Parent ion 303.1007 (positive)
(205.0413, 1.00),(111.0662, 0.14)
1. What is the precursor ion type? [M+H]+
2. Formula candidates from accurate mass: C15H15ClN4O (-0.1 ppm), C7H17Cl2FN8 (-1.0 ppm), C15H23ClS2 (+1.5 ppm), C20H14O3 (-2.9 ppm), C10H15ClF4N4 (+4.3 ppm); 26 CHNOPSFCl formulas within 5 ppm
3. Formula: C15H15ClN4O
4. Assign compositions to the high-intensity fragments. 205.0413 C12H10ClO+, 111.0662 C4H7N4+
5. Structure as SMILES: Cc1nc(NCc2ccc(-c3cccc(Cl)c3C)o2)n[nH]1
6. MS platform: Orbitrap ID-X
7. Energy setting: NCE 20
